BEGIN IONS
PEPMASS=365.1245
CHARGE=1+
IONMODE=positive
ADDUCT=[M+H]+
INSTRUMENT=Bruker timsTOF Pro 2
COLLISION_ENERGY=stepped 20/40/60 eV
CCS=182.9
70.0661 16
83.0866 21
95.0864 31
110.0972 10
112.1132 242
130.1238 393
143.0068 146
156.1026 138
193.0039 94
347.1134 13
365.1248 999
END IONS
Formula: C16H20ClF3N2O2
Smiles: CC1CN(C(=O)NC(c2ccc(Cl)cc2)C(F)(F)F)CC1(C)CO
